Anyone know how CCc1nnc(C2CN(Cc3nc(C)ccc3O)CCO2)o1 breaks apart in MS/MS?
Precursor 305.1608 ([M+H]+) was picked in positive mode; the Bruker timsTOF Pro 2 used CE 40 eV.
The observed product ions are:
(122.061 100)
(94.065 22)
(86.060 16)
(184.108 15)
(155.082 9)
(99.056 6)
(128.082 4)
(72.045 4)
(113.071 4)
CCS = 168.7
